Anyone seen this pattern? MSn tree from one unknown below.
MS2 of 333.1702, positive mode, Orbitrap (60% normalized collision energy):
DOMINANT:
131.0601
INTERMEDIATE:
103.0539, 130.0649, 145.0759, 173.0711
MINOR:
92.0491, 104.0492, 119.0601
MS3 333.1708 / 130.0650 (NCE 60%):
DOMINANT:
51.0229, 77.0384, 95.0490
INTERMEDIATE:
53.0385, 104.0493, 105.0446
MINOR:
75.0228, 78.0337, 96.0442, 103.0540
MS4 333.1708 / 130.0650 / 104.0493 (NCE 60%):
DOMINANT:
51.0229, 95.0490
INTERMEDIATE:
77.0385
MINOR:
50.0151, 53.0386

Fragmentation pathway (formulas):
C20H21N4O+, minus C11H13N3O gives C9H8N+, minus C2H2 gives C7H6N+
- Adduct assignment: [M+H]+
- Formula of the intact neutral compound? C20H20N4O
- Resolved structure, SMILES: CC(c1cccc(C#N)c1)N(C)C(=O)CCc1[nH]nc2ccccc12
